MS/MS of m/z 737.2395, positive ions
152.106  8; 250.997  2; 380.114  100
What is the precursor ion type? [2M+Na]+
Mass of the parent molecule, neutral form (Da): 357.1246
Deduce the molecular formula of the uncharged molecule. C16H23NO6S
What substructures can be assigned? carboxylic acid; alcohol; methoxy; sulfonamide; benzene ring
Deduced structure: C(NS(=O)(=O)c1ccc(OC)cc1CC(=O)O)C1CCCCC1O
Instrument: Bruker timsTOF Pro 2
CE: stepped 20/40/60 eV
CCS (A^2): 267.4
